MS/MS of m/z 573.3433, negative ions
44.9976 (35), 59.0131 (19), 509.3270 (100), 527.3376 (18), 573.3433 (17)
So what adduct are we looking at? [M+HCOO]-
Candidate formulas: C32H48O6 (0.0 ppm), C25H48N6O4S (-1.3 ppm), C25H45F5N4O2 (-2.2 ppm), C36H48OS (+4.8 ppm); 65 CHNOPSFCl formulas within 5 ppm
Molecular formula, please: C32H48O6
Deduce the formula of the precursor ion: C33H49O8-
Give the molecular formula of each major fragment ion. 527.3376 C32H47O6-; 509.3270 C32H45O5-; 59.0131 C2H3O2-; 44.9976 CHO2-
What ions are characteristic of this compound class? 59.0131 = acetate or sugar cross-ring ion
Likely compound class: Lipids and lipid-like molecules > Prenol lipids
Annotation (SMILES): CC(=O)OC(CC(C)C1=C2CC(O)C3C4(C)CCC(=O)C(C)(C)C4CCC3(C)C2(C)CC1=O)C1OC1(C)C
Title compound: Alisol C monoacetate
Which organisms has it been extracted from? Alisma plantago-aquatica
Instrument: Orbitrap ID-X
CE: NCE 15
